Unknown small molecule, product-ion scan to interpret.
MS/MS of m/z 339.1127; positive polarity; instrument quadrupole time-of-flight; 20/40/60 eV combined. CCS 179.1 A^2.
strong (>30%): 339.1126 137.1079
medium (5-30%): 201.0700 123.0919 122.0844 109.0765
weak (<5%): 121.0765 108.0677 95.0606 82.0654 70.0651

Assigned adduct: [M+H]+. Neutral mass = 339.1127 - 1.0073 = 338.1054 Da.
Of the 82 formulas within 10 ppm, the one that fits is C14H18N4O4S (+1.6 ppm, RDBE 8).
Fragments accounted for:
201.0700 C8H13N2O2S+, loss of C6H6N2O2
137.1079 C8H13N2+, loss of C6H6N2O4S
123.0919 C7H11N2+, loss of C7H8N2O4S
122.0844 C7H10N2+, loss of C7H9N2O4S
109.0765 C6H9N2+, loss of C8H10N2O4S
Rough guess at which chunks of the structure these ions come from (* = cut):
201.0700 *S(=O)(=O)c1c(CC)nn(C)c1CC
137.1079 *c1c(CC)nn(C)c1CC
Assigned: 3,5-diethyl-1-methyl-N-(4-nitrophenyl)-1H-pyrazole-4-sulfonamide / C14H18N4O4S / CCc1nn(C)c(CC)c1S(=O)(=O)Nc1ccc([N+](=O)[O-])cc1
